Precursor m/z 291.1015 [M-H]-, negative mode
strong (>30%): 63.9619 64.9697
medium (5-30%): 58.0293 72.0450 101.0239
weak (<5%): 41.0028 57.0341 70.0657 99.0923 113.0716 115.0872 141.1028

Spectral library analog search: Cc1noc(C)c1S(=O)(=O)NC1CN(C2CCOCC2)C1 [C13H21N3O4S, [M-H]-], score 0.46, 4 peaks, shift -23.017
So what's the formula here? C11H20N2O5S
Which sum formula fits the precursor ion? C11H19N2O5S-
Can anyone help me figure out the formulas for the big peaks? 113.0716 C5H9N2O-; 72.0450 C3H6NO-; 64.9697 HO2S-; 63.9619 O2S-; 58.0293 C2H4NO-
Annotation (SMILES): CC(=O)N1CCCN(S(=O)(=O)CCCC(=O)O)CC1
Instrument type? Orbitrap ID-X
Collision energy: NCE 60
